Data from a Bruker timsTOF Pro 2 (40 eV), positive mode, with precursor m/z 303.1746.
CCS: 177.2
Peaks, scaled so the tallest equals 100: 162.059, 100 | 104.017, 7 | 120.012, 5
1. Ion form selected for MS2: [M+H]+
2. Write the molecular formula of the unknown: C14H26N2O3S
3. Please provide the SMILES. CC1CS(=O)(=O)CCN1CC(=O)N(C)C1CCCCC1
